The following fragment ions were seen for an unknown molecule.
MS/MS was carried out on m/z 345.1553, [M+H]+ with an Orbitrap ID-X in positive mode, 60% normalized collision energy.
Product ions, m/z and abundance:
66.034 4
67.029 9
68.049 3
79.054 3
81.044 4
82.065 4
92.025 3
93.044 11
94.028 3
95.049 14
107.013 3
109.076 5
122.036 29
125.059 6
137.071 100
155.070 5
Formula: C17H20N4O4
Groups: amide; methoxy; benzene ring; morpholine; pyrimidine
Smiles: COc1cc(NC(=O)c2cc(N3CCOCC3)ncn2)cc(OC)c1
